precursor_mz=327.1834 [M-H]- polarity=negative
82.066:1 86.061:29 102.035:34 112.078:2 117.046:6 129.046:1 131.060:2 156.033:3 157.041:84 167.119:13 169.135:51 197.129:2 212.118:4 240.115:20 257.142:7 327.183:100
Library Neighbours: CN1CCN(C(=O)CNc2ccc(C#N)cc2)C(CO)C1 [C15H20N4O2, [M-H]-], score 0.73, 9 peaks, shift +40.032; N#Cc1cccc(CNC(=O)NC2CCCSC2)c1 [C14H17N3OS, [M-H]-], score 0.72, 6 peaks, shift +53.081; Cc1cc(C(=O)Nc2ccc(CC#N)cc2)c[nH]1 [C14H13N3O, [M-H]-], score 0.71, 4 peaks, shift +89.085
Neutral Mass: 328.1899
Formula: C18H24N4O2
Rdbe: 9
Smiles: CC(C)C(=O)NC1CCCN(C(=O)CNc2ccc(C#N)cc2)C1
Name: N-(1-{2-[(4-cyanophenyl)amino]acetyl}piperidin-3-yl)-2-methylpropanamide
Instrument: Bruker timsTOF Pro 2
Collision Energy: stepped 20/40/60 eV
Ccs: 180.6
